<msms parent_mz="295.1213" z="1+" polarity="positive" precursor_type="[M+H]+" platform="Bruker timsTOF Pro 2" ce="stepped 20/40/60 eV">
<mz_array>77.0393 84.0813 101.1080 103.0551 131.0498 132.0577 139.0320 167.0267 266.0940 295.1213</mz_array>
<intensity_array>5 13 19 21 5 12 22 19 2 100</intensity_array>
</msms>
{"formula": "C15H19ClN2O2", "smiles": "NCC1CCN(C(=O)C2COc3ccc(Cl)cc3C2)C1"}
